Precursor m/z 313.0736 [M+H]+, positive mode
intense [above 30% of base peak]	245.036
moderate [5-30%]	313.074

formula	C13H11F3N4S
smiles	Cc1cc(C(F)(F)F)c(C#N)c(SCCn2cccn2)n1
name	6-methyl-2-{[2-(1H-pyrazol-1-yl)ethyl]sulfanyl}-4-(trifluoromethyl)pyridine-3-carbonitrile
instrument	Bruker timsTOF Pro 2
collision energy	20 eV
ccs	164.3
